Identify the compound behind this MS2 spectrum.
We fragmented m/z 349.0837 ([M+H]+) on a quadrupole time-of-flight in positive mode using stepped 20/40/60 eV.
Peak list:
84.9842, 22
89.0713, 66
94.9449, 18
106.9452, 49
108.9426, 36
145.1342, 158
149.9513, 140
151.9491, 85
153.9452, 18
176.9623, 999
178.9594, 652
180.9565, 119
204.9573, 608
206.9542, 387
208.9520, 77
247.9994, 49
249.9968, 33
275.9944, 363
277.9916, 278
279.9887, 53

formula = C13H18Cl2N4O3
smiles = CN(CC(=O)NC(C)(C)C)C(=O)Cn1ncc(Cl)c(Cl)c1=O
